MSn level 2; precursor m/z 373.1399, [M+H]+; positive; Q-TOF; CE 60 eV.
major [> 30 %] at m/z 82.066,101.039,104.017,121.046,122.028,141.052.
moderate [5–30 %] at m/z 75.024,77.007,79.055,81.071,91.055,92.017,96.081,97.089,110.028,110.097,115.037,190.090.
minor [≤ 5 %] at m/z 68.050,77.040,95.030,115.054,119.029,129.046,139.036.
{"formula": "C17H22F2N2O3S", "name": "N-[1-(2,3-difluorophenyl)ethyl]-5,5-dioxo-5lambda6-thia-8-azaspiro[3.6]decane-8-carboxamide", "smiles": "N1(C(=O)NC(C)c2cccc(F)c2F)CCC2(CCC2)S(=O)(=O)CC1"}
